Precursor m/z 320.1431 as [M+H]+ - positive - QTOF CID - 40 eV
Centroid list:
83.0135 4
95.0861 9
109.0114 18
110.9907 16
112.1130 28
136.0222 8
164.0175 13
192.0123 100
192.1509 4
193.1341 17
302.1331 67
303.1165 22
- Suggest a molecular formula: C16H21N3O2S
- Putative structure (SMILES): CC1CCCN(C(=O)Cc2coc(-c3cccs3)n2)C1CN
